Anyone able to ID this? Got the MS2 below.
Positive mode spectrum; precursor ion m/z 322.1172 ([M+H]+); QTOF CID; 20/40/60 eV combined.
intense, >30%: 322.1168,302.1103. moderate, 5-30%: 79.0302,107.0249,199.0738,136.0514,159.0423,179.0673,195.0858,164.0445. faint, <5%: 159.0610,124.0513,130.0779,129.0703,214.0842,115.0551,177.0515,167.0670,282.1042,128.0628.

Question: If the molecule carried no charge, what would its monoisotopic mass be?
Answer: 321.1089
Question: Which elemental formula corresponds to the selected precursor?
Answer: C16H15F3N3O+
Question: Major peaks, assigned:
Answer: 302.1103 C16H14F2N3O+, 199.0738 C11H10F3+, 195.0858 C11H11F2N+, 159.0610 C11H8F+, 159.0423 C8H6F3+, 136.0514 C6H6N3O+, 107.0249 C5H3N2O+
Question: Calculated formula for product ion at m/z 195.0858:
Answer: C11H11F2N+
Question: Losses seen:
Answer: FH (hydrogen fluoride) to 302.1103
Question: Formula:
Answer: C16H14F3N3O
Question: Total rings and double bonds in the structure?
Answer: 10
Question: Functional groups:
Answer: amide; benzene ring; pyrrolidine; trifluoromethyl
Question: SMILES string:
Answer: O=C(c1cnccn1)N1CCC(c2cccc(C(F)(F)F)c2)C1
